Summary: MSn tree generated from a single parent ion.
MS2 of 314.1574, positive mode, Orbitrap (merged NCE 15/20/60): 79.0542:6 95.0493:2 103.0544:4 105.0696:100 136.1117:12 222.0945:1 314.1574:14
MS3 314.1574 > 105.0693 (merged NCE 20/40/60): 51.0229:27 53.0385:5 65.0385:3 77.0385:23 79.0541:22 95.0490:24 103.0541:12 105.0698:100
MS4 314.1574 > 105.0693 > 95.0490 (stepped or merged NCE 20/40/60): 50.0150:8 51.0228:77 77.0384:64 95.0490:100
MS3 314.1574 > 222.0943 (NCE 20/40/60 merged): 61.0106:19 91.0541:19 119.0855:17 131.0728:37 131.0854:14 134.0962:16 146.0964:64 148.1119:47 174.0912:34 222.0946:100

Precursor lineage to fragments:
C19H24NOS+ -(C11H15NOS)-> C8H9+
C19H24NOS+ -(C7H8)-> C12H16NOS+
{"adduct": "[M+H]+", "formula": "C19H23NOS", "smiles": "Cc1cc(C)c(NC(=O)CSCc2ccccc2C)c(C)c1"}
